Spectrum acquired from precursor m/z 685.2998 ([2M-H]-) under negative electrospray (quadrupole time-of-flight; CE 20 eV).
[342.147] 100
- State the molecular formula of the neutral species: C18H21N3O4
- What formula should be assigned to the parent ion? C36H41N6O8-
